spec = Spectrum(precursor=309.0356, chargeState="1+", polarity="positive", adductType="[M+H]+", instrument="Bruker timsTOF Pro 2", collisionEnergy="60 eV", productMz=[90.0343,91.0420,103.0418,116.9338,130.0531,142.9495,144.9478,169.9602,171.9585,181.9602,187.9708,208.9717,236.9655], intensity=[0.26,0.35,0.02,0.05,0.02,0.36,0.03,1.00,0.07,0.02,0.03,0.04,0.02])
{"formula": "C12H13BrN4O", "smiles": "CCOc1cc(NCc2cc(Br)ccn2)ncn1"}
